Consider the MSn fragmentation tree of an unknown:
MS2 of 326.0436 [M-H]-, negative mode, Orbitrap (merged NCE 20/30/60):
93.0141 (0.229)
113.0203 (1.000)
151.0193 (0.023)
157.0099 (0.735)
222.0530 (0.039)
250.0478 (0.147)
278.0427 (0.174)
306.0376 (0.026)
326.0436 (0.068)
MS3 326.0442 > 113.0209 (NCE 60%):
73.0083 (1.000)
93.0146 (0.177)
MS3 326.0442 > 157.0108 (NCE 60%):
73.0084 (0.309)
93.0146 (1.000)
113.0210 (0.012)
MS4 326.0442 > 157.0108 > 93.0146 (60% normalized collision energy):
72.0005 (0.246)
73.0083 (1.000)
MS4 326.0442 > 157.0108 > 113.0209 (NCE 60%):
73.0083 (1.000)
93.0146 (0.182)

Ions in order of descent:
C15H8F4NO3- -(C9H5F2NO3)-> C6H3F2-
C15H8F4NO3- -(C8H5F2NO)-> C7H3F2O2- -(CHFO2)-> C6H2F-
C15H8F4NO3- -(C8H5F2NO)-> C7H3F2O2- -(CO2)-> C6H3F2-
Provide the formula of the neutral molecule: C15H9F4NO3
Best-matching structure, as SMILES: c1(F)cc(F)ccc1C(=O)OCC(=O)Nc1cc(F)cc(F)c1
